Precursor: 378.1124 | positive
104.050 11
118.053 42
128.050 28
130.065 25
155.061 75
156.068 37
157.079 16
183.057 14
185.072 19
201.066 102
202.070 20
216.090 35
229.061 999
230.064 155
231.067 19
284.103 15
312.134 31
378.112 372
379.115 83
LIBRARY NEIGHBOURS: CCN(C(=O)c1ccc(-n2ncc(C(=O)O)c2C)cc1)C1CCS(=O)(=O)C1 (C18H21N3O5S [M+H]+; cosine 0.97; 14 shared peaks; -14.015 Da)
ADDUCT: [M+H]+
NEUTRAL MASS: 377.1045
CANDIDATE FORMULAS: C14H21Cl2F4N3 (+0.7 ppm), C17H19N3O5S (+1.5 ppm), C17H26Cl2NO2P (-7.2 ppm), C10H19F4N7S2 (-7.5 ppm), C12H17ClFN7O4 (+9.7 ppm); 124 CHNOPSFCl formulas within 10 ppm
FORMULA: C17H19N3O5S
SMILES: Cc1c(C(=O)O)cnn1-c1ccc(C(=O)N(C)C2CCS(=O)(=O)C2)cc1
INSTRUMENT: Bruker timsTOF Pro 2
COLLISION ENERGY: 20/40/60 eV combined
CCS: 186.0
